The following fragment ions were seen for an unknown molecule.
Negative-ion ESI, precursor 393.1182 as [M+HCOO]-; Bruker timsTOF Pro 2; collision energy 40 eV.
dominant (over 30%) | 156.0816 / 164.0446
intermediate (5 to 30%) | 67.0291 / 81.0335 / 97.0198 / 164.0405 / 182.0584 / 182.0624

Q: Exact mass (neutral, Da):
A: 348.1198
Q: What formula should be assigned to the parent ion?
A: C18H16F3N4O3-
Q: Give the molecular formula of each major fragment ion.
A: 164.0446 C5H5F3N3-; 156.0816 C11H10N-; 67.0291 C3H3N2-
Q: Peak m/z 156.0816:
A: C11H10N-
Q: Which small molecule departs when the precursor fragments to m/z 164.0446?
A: C13H11NO3
Q: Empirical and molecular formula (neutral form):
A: C17H15F3N4O
Q: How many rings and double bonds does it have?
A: 11
Q: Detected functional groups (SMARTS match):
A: urea; benzene ring; pyrazole; trifluoromethyl
Q: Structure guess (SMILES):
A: O=C(NCc1ccc2ccccc2c1)Nc1cnn(CC(F)(F)F)c1
Q: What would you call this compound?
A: 1-[(naphthalen-2-yl)methyl]-3-[1-(2,2,2-trifluoroethyl)-1H-pyrazol-4-yl]urea
